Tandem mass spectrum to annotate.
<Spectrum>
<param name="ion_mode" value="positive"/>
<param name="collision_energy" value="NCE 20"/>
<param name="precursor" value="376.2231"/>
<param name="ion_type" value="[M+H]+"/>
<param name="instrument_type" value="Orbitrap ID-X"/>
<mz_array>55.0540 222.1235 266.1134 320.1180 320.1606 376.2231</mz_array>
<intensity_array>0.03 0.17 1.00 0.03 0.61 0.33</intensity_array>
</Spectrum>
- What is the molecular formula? C20H29N3O4
- Annotated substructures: amide; carbamate; pyridine; piperazine
- Suggested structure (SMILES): CC1CN(C(=O)OC(C)(C)C)CCN1C(=O)c1ccnc(OCC2CC2)c1
